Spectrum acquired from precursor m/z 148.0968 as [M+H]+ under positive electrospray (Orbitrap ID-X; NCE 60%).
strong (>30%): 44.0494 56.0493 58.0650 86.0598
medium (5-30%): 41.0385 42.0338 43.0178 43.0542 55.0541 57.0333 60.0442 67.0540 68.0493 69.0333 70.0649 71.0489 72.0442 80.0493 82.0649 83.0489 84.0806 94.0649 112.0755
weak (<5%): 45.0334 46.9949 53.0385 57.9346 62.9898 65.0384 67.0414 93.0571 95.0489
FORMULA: C6H13NO3
NAME: Fagomine
SMILES: OCC1NCCC(O)C1O
